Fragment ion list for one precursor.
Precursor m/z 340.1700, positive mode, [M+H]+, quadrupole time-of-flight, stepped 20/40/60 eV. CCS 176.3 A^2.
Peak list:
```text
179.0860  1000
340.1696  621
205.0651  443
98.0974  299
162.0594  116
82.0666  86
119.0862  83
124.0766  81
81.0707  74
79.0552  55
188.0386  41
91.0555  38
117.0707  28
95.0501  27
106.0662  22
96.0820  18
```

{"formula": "C16H25N3O3S", "name": "N-[2-(3-methylphenyl)ethyl]-4-(sulfamoylmethyl)piperidine-1-carboxamide", "smiles": "Cc1cccc(CCNC(=O)N2CCC(CS(N)(=O)=O)CC2)c1"}
